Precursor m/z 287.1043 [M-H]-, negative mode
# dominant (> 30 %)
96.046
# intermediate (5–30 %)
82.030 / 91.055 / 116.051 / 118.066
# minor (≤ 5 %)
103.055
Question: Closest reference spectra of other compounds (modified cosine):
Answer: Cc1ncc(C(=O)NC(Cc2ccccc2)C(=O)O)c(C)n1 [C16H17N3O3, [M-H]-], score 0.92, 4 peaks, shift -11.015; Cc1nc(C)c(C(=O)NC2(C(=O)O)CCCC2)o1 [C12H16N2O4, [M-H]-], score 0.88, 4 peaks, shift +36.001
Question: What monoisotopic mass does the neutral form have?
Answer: 288.1110
Question: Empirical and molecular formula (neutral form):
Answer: C15H16N2O4
Question: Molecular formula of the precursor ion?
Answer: C15H15N2O4-
Question: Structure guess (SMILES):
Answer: Cc1nc(C)c(C(=O)NC(Cc2ccccc2)C(=O)O)o1
Question: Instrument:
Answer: Bruker timsTOF Pro 2
Question: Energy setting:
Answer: 40 eV
Question: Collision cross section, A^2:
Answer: 170.5
